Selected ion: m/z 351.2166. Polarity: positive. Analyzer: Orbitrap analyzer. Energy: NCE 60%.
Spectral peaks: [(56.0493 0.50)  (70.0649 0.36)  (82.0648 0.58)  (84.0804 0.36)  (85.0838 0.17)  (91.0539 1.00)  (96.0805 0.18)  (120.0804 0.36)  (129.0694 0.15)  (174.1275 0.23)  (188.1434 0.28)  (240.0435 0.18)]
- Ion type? [M+H-H2O]+
- Which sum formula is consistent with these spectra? C21H28N4O2
- Identify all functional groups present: amide; alcohol; benzene ring; piperidine
- Proposed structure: O=C(Cn1cc(CC2(O)CCC2)nn1)N1CCC(Cc2ccccc2)CC1
